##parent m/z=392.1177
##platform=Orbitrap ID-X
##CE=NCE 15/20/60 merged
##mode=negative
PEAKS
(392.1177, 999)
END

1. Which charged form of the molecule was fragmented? [M+Cl]-
2. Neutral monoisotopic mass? 357.1489
3. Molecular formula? C19H20FN3O3
